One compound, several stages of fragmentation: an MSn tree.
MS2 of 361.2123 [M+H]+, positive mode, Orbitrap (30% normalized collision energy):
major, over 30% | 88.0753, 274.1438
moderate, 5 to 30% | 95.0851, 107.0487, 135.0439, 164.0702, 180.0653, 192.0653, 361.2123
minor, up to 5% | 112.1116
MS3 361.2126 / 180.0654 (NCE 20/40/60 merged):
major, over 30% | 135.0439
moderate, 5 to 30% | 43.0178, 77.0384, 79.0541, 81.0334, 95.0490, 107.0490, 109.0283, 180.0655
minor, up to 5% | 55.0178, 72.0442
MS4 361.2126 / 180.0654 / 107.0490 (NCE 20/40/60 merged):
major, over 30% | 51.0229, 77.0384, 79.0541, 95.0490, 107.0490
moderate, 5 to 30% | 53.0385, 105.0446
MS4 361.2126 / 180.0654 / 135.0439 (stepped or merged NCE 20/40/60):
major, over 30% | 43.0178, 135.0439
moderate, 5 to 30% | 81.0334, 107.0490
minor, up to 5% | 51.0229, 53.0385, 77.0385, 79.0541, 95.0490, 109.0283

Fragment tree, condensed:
C20H29N2O4+, minus C11H19NO gives C9H10NO3+, minus C2H3NO2 gives C7H7O+
C20H29N2O4+, minus C11H19NO gives C9H10NO3+, minus CH3NO gives C8H7O2+
Which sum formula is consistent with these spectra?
C20H28N2O4
Give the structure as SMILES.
O=C(NCC1(N2CCOCC2)CCCCC1)C1COc2ccccc2O1
